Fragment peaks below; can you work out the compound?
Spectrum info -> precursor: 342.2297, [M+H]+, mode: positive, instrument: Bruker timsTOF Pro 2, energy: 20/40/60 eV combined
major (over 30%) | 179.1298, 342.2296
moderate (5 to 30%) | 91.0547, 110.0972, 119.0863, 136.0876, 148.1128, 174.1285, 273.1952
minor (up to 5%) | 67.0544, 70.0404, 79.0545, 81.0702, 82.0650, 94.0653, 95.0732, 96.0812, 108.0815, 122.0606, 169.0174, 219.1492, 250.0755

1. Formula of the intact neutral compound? C19H27N5O
2. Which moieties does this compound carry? amide; tertiary amine; benzene ring; piperidine
3. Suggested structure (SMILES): Cc1ccccc1CCNC(=O)CN1CCCC(Cn2cncn2)C1
